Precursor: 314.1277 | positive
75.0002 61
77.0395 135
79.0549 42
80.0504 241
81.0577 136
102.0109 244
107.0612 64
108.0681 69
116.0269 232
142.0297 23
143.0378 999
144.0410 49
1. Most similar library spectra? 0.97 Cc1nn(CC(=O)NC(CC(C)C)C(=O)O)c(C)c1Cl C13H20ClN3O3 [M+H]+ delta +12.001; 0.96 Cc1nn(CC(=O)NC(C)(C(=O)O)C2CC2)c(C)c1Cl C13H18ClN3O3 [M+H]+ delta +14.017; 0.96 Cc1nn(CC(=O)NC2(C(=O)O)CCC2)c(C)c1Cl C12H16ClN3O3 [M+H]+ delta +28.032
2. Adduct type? [M+H]+
3. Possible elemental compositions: C12H19N5O3S (-1.4 ppm), C13H12FN9 (+1.4 ppm), C14H20ClN3O3 (+3.5 ppm), C11H24ClN3O3S (-7.2 ppm), C15H15N5O3 (+9.4 ppm); 37 CHNOPSFCl formulas within 10 ppm
4. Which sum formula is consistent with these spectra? C14H20ClN3O3
5. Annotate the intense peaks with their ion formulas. 143.0378 C6H8ClN2+; 108.0681 C6H8N2+; 81.0577 C5H7N+; 80.0504 C5H6N+; 77.0395 C6H5+
6. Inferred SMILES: Cc1nn(CC(=O)N(CC(C)C(=O)O)C2CC2)c(C)c1Cl
7. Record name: 3-[2-(4-chloro-3,5-dimethyl-1H-pyrazol-1-yl)-N-cyclopropylacetamido]-2-methylpropanoic acid
8. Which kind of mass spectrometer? Bruker timsTOF Pro 2
9. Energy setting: 60 eV
10. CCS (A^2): 168.7
